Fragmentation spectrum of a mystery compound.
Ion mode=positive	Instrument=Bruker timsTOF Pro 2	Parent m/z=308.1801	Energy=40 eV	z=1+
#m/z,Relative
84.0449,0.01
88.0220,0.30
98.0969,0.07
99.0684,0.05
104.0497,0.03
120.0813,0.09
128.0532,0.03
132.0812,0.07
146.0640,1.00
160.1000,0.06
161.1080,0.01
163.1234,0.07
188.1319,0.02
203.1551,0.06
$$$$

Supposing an [M+H]+ ion, M works out to 308.1801 - 1.0073 = 307.1728 Da.
Formula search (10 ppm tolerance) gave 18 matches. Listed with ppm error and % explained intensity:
C14H30NO2PS -2.2 ppm, 90%
C15H30ClNOS -2.7 ppm, 90%
C16H25N3OS +3.2 ppm, 100%
C9H22FN9S +8.2 ppm, 95%
C16H25N3OS accounts for the largest share of fragment intensity and is selected (+3.2 ppm, RDBE 6).
Fragment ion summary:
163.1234 C10H15N2+, loss of C6H11NOS
146.0640 C6H12NOS+, loss of C10H14N2
132.0812 C9H10N+, loss of C7H16N2OS
120.0813 C8H10N+, loss of C8H16N2OS
88.0220 C3H6NS+, loss of C13H20N2O
Result: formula C16H25N3OS, SMILES CSCC(=O)NC(C)CN1CCN(c2ccccc2)CC1
